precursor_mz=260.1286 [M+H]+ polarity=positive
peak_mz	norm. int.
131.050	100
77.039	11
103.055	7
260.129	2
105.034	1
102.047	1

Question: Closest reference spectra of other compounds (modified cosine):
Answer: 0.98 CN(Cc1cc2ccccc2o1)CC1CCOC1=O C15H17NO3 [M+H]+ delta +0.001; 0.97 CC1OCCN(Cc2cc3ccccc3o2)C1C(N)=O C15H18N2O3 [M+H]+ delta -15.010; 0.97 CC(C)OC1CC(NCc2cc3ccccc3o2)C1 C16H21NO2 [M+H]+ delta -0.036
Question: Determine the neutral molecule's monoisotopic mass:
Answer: 259.1208
Question: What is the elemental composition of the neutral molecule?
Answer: C15H17NO3
Question: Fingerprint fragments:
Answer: 77.039 = phenyl
Question: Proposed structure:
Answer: O=C(O)C1CCCN(Cc2cc3ccccc3o2)C1
Question: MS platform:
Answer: Bruker timsTOF Pro 2
Question: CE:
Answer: 20/40/60 eV combined
Question: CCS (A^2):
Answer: 162.4
